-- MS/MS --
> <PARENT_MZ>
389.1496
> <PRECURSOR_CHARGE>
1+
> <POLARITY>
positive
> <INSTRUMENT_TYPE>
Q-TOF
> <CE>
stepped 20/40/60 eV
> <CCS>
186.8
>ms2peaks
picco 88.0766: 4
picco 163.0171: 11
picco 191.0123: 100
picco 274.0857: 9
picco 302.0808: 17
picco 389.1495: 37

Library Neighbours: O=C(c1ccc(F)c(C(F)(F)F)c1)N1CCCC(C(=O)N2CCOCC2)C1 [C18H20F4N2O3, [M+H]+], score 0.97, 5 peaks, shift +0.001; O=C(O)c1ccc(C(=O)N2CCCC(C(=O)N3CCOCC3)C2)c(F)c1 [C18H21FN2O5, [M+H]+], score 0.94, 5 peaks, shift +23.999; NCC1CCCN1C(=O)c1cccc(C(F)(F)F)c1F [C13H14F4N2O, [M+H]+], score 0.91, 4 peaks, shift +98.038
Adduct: [M+H]+
Neutral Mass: 388.1410
Candidate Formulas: C18H20F4N2O3 (+3.4 ppm), C14H19F3N8S (+4.6 ppm), C16H28F3O3PS (-6.6 ppm); 124 CHNOPSFCl formulas within 10 ppm
Formula: C18H20F4N2O3
Precursor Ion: C18H21F4N2O3+
Fragments: 302.0808 C14H12F4NO2+; 163.0171 C7H3F4+; 88.0766 C4H10NO+
Rdbe: 8
Smiles: c1(C(F)(F)F)ccc(F)c(C(=O)N2CCCC(C(=O)N3CCOCC3)C2)c1
